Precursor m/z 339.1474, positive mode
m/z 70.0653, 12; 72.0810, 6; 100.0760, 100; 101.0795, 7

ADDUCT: [M+H]+
NEUTRAL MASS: 338.1397
FORMULA: C17H23ClN2O3
GROUPS: amide, tertiary amine, benzene ring, morpholine, aryl chloride
SMILES: O=C(CN1CCOCC1)Nc1cc(Cl)ccc1OCC1CCC1
NAME: N-[5-chloro-2-(cyclobutylmethoxy)phenyl]-2-(morpholin-4-yl)acetamide
INSTRUMENT: Bruker timsTOF Pro 2
COLLISION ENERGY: 60 eV
CCS: 184.9
